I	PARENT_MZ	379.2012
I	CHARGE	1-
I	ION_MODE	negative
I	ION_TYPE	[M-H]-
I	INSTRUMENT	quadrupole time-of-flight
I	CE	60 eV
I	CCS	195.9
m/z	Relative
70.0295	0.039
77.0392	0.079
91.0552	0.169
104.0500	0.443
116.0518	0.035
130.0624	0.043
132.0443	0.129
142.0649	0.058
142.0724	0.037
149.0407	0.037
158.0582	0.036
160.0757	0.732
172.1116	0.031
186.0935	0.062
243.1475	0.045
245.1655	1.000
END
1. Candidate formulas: C15H32N4O5S (-2.3 ppm), C23H28N2O3 (-4.0 ppm), C15H30ClFN6O2 (-4.7 ppm), C18H36O4S2 (+7.8 ppm), C21H33O4P (-8.3 ppm); 50 CHNOPSFCl formulas within 10 ppm
2. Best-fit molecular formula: C23H28N2O3
3. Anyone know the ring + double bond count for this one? 11
4. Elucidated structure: CC1CN(C(C)C(=O)NCc2ccc(C(=O)O)cc2)CCC1c1ccccc1
